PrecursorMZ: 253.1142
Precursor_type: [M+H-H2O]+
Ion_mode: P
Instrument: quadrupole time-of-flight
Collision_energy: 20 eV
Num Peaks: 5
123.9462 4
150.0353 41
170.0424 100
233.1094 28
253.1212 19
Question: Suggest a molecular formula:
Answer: C13H16F2N2O2
Question: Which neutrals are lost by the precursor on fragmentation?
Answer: FH (hydrogen fluoride) to 233.1094
Question: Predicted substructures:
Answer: amide, alcohol, pyridine
Question: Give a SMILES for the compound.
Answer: CC1(O)CC(NC(=O)c2ccc(C(C)(F)F)nc2)C1
Question: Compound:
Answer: 6-(1,1-difluoroethyl)-N-[(1r,3s)-3-hydroxy-3-methylcyclobutyl]pyridine-3-carboxamide
